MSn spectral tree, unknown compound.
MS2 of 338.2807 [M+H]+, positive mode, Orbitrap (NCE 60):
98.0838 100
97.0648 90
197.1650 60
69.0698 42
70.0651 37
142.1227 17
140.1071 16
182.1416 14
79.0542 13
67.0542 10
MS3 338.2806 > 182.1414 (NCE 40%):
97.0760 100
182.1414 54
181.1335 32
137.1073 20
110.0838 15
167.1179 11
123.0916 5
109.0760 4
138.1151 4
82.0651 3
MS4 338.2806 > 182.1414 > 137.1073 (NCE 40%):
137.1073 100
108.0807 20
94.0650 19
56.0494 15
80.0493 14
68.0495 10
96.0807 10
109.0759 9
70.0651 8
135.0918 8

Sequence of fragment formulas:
C19H36N3O2+ -(C9H18NO)-> C10H18N2O+ -(C2H5O)-> C8H13N2+
Question: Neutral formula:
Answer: C19H35N3O2
Question: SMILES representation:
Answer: CC1CCCC(NC(=O)CN2CCN(CCC3CCOC3)CC2)C1
